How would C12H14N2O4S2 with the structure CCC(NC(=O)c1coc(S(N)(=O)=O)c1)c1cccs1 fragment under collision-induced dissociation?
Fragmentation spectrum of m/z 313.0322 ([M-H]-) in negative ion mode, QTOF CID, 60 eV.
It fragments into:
* x:61.972; int:5
* x:77.966; int:100
* x:79.980; int:13
* x:82.996; int:7
* x:95.973; int:4
* x:150.057; int:15
CCS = 179.3
